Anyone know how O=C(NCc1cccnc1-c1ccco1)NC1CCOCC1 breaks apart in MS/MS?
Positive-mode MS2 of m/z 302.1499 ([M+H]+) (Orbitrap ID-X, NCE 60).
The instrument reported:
(130.065; 100)
(158.060; 45)
(201.066; 27)
(131.060; 6)
(103.054; 4)
(175.087; 3)
(67.054; 3)
(145.076; 2)
